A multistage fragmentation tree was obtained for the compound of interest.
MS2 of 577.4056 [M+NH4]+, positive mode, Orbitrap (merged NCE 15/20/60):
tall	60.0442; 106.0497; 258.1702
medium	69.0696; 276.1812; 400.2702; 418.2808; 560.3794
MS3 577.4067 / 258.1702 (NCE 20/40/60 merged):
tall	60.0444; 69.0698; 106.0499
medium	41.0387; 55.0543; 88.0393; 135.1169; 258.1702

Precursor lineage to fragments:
C29H57N2O9+, minus C16H33NO5 gives C13H24NO4+
{"formula": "C29H53NO9", "smiles": "CC(C)CCCCC(CC(=O)NC(CO)C(=O)O)OC(=O)CC(CCC(C)C)OC(=O)CC(O)CCC(C)C"}
